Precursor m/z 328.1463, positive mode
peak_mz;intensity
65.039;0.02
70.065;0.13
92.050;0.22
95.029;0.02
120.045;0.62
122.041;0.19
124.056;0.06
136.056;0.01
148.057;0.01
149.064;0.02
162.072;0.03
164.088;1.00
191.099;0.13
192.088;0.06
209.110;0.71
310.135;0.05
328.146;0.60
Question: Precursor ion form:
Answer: [M+H]+
Question: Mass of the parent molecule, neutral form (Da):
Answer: 327.1383
Question: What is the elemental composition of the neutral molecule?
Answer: C18H18FN3O2
Question: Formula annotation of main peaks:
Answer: 209.110 C11H14FN2O+; 164.088 C10H11FN+; 120.045 C7H6NO+
Question: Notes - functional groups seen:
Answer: amide, lactam, benzene ring, pyridine, aryl fluoride
Question: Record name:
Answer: N-[1-(2-fluorophenyl)-2-oxopiperidin-3-yl]-2-(pyridin-3-yl)acetamide
Question: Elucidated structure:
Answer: O=C(Cc1cccnc1)NC1CCCN(c2ccccc2F)C1=O
Question: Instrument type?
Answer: Bruker timsTOF Pro 2
Question: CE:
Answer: stepped 20/40/60 eV
Question: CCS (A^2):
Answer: 176.5
